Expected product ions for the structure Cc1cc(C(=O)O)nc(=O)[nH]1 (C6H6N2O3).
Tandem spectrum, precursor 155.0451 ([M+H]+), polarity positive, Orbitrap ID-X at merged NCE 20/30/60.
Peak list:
**INTENSE, 30-100%** 109.0393, 155.0449
**MODERATE, 5-30%** 42.0336, 66.0334, 68.0127
**FAINT, 0-5%** 41.0384, 44.0129, 54.0335, 56.0491, 69.0079, 127.0499
